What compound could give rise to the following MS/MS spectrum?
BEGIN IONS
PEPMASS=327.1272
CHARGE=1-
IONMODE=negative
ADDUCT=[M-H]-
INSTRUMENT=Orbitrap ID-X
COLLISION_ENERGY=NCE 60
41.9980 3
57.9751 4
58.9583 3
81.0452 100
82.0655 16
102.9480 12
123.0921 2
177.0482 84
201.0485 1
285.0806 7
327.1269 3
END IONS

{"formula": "C17H20N4OS", "smiles": "Cc1cc(C(=O)Nc2nc3c(C)ccc(C)c3s2)n(C(C)C)n1"}
